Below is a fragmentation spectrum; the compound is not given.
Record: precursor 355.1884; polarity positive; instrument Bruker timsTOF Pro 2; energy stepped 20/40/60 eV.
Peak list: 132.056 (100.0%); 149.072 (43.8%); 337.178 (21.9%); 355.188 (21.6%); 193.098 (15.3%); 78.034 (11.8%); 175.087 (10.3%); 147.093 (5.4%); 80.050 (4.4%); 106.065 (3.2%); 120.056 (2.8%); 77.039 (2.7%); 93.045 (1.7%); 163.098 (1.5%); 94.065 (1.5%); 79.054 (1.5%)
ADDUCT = [M+H]+
NEUTRAL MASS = 354.1804
PRECURSOR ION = C18H23N6O2+
FRAGMENTS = 337.178 C18H21N6O+; 193.098 C10H13N2O2+; 175.087 C10H11N2O+; 149.072 C8H9N2O+; 147.093 C9H11N2+; 132.056 C7H6N3+; 106.065 C7H8N+; 78.034 C5H4N+
NEUTRAL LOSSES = H2O (water) to 337.178
FORMULA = C18H22N6O2
RDBE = 11
GROUPS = amide, pyridine, pyrazole
SMILES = CC1Cc2c(nn(C)c2C(=O)N(C)Cc2nnc3ccccn23)C(C)O1
